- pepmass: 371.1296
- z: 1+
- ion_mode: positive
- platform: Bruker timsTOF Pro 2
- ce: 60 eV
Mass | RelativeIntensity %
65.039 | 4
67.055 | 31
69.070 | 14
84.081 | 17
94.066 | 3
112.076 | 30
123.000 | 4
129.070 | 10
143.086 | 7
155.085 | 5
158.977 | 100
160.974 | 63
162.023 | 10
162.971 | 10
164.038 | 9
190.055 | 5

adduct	[M+H]+
neutral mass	370.1215
precursor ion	C18H25Cl2N2O2+
fragments	158.977 C7H5Cl2+; 112.076 C6H10NO+; 67.055 C5H7+
formula	C18H24Cl2N2O2
rdbe	7
groups	amide; primary amine; benzene ring; aryl chloride
smiles	c1(C2(CNC(=O)C3CCC(N)C3)CCOCC2)ccc(Cl)cc1Cl
